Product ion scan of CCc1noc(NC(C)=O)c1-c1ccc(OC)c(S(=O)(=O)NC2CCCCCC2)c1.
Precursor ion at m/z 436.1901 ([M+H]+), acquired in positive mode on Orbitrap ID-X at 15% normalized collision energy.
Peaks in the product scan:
strong (>30%): 281.0591 [C12H13N2O4S+] 285.0540 377.1524 [C19H25N2O4S+]
medium (5-30%): 162.0547 216.0327 340.0956 [C14H18N3O5S+] 341.0795 393.1825 394.1791 [C19H28N3O4S+] 436.1872
weak (<5%): 200.0704 [C12H10NO2+] 201.0782
